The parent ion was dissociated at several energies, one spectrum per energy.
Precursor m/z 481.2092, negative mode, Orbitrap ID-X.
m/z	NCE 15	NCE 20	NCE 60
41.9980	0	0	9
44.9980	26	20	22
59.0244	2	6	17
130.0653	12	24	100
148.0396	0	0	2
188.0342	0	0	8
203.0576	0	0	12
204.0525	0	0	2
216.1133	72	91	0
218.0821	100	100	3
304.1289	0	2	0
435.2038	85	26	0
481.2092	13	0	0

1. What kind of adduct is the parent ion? [M+HCOO]-
2. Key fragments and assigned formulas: 435.2038 C24H27N4O4-; 218.0821 C12H12NO3-; 216.1133 C12H14N3O-; 59.0244 CH3N2O-
3. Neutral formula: C24H28N4O4
4. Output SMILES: Cc1cc2ccccc2n1CCNC(=O)NC1CC(=O)N(c2ccc(OC)c(OC)c2)C1
